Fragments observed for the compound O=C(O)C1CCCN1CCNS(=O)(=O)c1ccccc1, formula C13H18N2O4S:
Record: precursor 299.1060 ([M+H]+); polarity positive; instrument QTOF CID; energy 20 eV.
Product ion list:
medium [5-30%]	142.087 [C7H12NO2+] / 184.043 [C8H10NO2S+]
tall [30-100%]	253.101 [C12H17N2O2S+] / 299.106 [C13H19N2O4S+]
CCS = 163.6
